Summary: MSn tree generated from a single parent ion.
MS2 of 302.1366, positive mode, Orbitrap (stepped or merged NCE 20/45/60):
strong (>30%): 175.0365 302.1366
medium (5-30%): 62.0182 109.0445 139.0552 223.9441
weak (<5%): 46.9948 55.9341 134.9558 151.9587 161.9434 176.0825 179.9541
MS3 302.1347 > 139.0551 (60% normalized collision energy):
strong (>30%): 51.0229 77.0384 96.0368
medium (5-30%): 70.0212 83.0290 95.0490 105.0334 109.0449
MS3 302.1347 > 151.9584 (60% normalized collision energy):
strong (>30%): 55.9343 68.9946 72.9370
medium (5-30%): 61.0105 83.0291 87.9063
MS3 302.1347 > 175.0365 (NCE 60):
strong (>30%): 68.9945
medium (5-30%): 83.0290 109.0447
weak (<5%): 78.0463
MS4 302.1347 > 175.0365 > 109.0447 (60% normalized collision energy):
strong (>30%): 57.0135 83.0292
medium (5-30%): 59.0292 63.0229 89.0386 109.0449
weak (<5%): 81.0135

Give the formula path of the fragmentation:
C15H19F3NO2+ -(C7H11F2NO)-> C8H8FO+
C15H19F3NO2+ -(C7H13NO)-> C8H6F3O+
Note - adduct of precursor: [M+H]+. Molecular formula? C15H18F3NO2. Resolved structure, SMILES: OC1CC2CCC(C1)N2Cc1ccc(OC(F)(F)F)cc1.
